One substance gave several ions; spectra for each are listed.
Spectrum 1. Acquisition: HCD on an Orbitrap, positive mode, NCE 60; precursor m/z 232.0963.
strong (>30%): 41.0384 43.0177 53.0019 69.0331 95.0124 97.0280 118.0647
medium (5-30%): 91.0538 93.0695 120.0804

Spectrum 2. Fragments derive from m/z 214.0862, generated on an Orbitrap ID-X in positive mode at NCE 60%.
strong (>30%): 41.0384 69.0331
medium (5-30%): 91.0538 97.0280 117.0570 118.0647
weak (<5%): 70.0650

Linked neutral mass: 231.0890 from 232.0963 as [M+H]+, 231.0895 from 214.0862 as [M+H-H2O]+
{"formula": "C13H13NO3", "fragments": "from the [M+H-H2O]+ precursor, 118.0647 C8H8N+; 97.0280 C5H5O2+; 91.0538 C7H7+; 69.0331 C4H5O+; 41.0384 C3H5+", "smiles": "C1c2ccccc2CN1C(=O)C1(C(=O)O)CC1", "name": "1-(isoindoline-2-carbonyl)cyclopropanecarboxylic acid"}
